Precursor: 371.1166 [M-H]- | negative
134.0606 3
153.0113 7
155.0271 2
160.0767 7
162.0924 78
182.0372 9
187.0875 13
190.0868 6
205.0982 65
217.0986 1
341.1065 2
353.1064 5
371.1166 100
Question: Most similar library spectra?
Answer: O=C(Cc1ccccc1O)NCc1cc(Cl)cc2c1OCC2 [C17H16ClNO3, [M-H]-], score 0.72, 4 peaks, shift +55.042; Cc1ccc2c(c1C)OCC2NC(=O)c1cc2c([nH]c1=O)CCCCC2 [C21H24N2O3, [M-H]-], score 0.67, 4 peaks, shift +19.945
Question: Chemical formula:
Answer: C20H21ClN2O3
Question: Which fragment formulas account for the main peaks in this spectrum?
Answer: 205.0982 C11H13N2O2-, 187.0875 C11H11N2O-, 182.0372 C9H9ClNO-, 162.0924 C10H12NO-, 153.0113 C8H6ClO-
Question: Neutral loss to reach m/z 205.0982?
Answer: C9H7ClO
Question: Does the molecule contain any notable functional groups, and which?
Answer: amide, benzene ring, pyridine, aryl chloride
Question: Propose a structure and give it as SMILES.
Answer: O=C(NCc1cc(Cl)cc2c1OCC2)c1cc2c([nH]c1=O)CCCCC2
Question: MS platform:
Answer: Bruker timsTOF Pro 2
Question: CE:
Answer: 40 eV
Question: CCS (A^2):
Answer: 210.2
